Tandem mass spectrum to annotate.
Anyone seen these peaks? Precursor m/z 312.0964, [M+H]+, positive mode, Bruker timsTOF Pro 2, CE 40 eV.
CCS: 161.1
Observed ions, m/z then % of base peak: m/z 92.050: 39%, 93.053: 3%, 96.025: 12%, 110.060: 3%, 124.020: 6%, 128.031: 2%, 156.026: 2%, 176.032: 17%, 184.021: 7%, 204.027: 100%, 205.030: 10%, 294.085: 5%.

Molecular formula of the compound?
C14H12F3N3O2
What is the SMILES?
Cc1ccnc(NC(=O)c2cccnc2OCC(F)(F)F)c1
